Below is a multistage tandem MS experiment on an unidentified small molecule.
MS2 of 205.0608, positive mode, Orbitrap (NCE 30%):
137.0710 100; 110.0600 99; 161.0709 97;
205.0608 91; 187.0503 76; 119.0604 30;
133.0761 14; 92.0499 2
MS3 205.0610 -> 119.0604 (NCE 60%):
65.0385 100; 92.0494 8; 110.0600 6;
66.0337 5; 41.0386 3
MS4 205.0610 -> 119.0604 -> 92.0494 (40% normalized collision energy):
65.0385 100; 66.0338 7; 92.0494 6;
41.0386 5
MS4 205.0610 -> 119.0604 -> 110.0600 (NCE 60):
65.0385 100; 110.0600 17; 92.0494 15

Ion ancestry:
C10H9N2O3+ -(C3H2O3)-> C7H7N2+ -(CHN)-> C6H6N+
{"adduct": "[M+H]+", "formula": "C10H8N2O3", "name": "8-methyl-4-oxo-4H-pyrido[1,2-a]pyrimidine-3-carboxylic acid", "smiles": "Cc1ccn2c(=O)c(C(=O)O)cnc2c1"}
